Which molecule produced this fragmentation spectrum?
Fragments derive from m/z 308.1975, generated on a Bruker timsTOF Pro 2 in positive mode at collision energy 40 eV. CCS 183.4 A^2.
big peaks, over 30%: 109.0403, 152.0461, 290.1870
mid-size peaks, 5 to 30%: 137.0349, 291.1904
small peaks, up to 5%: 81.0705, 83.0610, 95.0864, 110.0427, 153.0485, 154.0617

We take [M+H]+, so the intact neutral weighs 308.1975 - 1.0073 = 307.1902 Da.
Searched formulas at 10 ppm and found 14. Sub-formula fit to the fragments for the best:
C16H25N3O3 +2.1 ppm, 93%
C14H30NO4P -3.3 ppm, 93%
C15H30ClNO3 -3.9 ppm, 91%
C11H26ClN7O +4.8 ppm, 56%
C14H22FN7 -6.0 ppm, 40%
Tied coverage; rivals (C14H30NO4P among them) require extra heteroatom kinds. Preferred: C16H25N3O3, +2.1 ppm, RDBE 6.
Given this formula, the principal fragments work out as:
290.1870 C16H24N3O2+, loss of water (H2O)
154.0617 C6H8N3O2+, loss of C10H18O
152.0461 C6H6N3O2+, loss of C10H20O
137.0349 C6H5N2O2+, loss of C10H21NO
109.0403 C5H5N2O+, loss of C11H21NO2
Result: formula C16H25N3O3, SMILES CC(C)CCC1CCCC1NC(=O)c1cc(C(=O)O)nn1C
Similar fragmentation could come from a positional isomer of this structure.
